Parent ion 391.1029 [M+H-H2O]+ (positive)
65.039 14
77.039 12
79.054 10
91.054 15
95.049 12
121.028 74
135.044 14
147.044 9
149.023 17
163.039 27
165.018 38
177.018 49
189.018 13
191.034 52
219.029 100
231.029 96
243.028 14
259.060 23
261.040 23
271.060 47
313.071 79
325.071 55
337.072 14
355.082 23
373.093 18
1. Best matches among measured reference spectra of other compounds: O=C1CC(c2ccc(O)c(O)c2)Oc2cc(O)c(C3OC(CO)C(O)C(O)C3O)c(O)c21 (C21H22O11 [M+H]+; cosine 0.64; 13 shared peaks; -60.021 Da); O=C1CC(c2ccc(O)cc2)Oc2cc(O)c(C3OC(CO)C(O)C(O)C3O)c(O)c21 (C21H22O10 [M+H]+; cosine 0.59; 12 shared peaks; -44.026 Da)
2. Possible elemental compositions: C12H19F2N8O2PS (+1.1 ppm), C19H20O10 (+1.3 ppm), C13H21FN6O4S2 (+3.0 ppm), C13H22ClFN8S2 (-4.8 ppm); 109 CHNOPSFCl formulas within 5 ppm
3. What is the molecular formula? C19H20O10
4. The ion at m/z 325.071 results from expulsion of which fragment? CH6O3
5. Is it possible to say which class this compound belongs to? Organic oxygen compounds > Organooxygen compounds > Carbohydrates and carbohydrate conjugates
6. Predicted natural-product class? Polyketides; Phloroglucinols; Acyl phloroglucinols
7. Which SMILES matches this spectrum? O=C(c1ccc(O)cc1)c1c(O)cc(O)c(C2OC(CO)C(O)C(O)C2O)c1O
8. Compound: Iriflophenone 3-C-glucoside
9. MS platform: Orbitrap ID-X, MSn scans merged into one pseudo-MS2
10. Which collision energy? stepped or merged NCE 20/30/40/60
